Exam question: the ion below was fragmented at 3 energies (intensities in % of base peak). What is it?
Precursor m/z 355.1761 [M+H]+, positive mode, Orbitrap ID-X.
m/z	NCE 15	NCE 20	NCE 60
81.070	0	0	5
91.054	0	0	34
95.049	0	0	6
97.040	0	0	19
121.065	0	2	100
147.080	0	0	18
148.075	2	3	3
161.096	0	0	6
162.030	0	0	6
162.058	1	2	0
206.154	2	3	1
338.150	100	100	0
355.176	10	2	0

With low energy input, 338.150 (C19H20N3O3+) is the prominent product ion; with high energy input, 121.065 (C8H9O+) is.
fragments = 338.150 C19H20N3O3+, 147.080 C10H11O+, 121.065 C8H9O+, 91.054 C7H7+
formula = C19H22N4O3
smiles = COc1cccc(CC2CCN(C(=O)c3nccnc3C(N)=O)CC2)c1
